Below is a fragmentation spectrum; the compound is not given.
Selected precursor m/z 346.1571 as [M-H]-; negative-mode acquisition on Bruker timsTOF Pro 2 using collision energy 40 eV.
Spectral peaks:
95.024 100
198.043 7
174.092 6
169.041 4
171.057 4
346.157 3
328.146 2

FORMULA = C21H21N3O2
GROUPS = amide, benzene ring
SMILES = Cc1cccc(C(C)C)c1NC(=O)c1cccc(Oc2cnccn2)c1
